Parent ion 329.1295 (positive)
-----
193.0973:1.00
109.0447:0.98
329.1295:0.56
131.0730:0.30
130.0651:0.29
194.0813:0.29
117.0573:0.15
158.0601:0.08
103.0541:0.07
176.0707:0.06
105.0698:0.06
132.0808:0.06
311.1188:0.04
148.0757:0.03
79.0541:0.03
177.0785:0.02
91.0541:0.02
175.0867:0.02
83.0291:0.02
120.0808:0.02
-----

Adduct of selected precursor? [M+H]+. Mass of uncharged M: 328.1223. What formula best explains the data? C18H17FN2O3. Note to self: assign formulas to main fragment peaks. 193.0973 C10H13N2O2+, 131.0730 C9H9N+, 109.0447 C7H6F+. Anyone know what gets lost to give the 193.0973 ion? C8H5FO. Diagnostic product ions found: 109.0447 = fluorobenzyl. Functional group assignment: carboxylic acid; amide; benzene ring; pyridine; aryl fluoride. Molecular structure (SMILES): O=C(Cc1ccc(F)cc1)NCc1ccc(C(=O)O)c(C2CC2)n1. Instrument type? Orbitrap ID-X. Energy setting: NCE 20/30/60 merged.
